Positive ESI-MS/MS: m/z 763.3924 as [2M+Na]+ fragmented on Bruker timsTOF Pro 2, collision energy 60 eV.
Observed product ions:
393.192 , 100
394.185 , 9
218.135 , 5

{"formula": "C20H26N4O3"}
